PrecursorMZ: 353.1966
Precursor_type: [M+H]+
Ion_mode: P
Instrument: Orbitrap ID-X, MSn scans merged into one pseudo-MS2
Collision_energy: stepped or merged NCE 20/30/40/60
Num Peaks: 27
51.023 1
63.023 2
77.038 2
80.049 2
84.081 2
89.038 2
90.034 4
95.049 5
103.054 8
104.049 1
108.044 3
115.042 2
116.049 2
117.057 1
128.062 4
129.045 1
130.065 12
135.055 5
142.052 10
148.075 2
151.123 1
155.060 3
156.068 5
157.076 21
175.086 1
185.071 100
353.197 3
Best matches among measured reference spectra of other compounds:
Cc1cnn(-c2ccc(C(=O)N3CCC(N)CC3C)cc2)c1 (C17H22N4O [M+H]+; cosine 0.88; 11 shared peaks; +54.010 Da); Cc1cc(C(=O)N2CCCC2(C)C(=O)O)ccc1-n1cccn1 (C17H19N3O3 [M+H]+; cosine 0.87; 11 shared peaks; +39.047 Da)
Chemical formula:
C20H24N4O2
Ion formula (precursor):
C20H25N4O2+
Note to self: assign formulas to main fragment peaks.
185.071 C11H9N2O+, 157.076 C10H9N2+, 142.052 C9H6N2+, 135.055 C7H7N2O+, 130.065 C9H8N+
Sum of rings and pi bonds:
11
Which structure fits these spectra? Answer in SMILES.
Cc1cnn(-c2ccc(C(=O)N3CCC(NC(=O)C4CC4)CC3)cc2)c1
